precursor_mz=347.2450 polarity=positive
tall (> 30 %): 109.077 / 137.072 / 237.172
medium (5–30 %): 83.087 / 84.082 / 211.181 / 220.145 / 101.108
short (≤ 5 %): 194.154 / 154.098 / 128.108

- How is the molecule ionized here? [M+H]+
- Provide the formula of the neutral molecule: C19H30N4O2
- Give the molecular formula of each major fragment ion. 237.172 C12H21N4O+, 220.145 C12H18N3O+, 211.181 C12H23N2O+, 137.072 C7H9N2O+, 109.077 C6H9N2+, 101.108 C5H13N2+, 84.082 C5H10N+, 83.087 C6H11+
- Functional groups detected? amide; piperidine; pyrazole
- What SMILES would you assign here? Cc1n[nH]c(C)c1CC(=O)N1CCC(NC(=O)C2CCCCC2)CC1
- Compound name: N-{1-[2-(3,5-dimethyl-1H-pyrazol-4-yl)acetyl]piperidin-4-yl}cyclohexanecarboxamide
- Which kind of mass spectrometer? Bruker timsTOF Pro 2
- Collision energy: 40 eV
- CCS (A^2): 189.7
